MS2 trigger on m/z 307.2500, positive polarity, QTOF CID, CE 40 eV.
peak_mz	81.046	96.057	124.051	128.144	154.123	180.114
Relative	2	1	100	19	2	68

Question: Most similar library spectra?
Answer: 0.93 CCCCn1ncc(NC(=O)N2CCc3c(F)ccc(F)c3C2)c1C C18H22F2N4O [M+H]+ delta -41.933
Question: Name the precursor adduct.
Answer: [M+H]+
Question: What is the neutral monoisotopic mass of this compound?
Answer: 306.2420
Question: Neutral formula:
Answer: C17H30N4O
Question: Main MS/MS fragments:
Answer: 180.114 C9H14N3O+, 128.144 C8H18N+, 124.051 C5H6N3O+
Question: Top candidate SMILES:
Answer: Cc1c(NC(=O)N2CCCC(C)(C)CC2)cnn1CC(C)C
Question: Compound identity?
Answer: 4,4-dimethyl-N-[5-methyl-1-(2-methylpropyl)-1H-pyrazol-4-yl]azepane-1-carboxamide
